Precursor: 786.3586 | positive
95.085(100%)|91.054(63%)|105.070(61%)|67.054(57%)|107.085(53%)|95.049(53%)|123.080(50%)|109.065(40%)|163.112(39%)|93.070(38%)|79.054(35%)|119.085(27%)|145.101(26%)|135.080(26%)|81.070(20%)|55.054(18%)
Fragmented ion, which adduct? [M+H]+
What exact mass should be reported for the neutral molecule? 785.3524
Which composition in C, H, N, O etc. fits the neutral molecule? C43H51N3O11
Ring/double-bond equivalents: 20
Chemical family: Phenylpropanoids and polyketides > Macrolactams
Translate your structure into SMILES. c1(O)c2c3c(nc4cc(C)ccn43)c3c4c(c(C)c(O)c13)OC(C)(OC=CC(OC)C(C)C(OC(C)=O)C(C)C(O)C(C)C(O)C(C)C=CC=C(C)C(=O)N2)C4=O
Identified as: Rifaximin
Instrument: Orbitrap ID-X
Which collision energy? 60% (normalized)
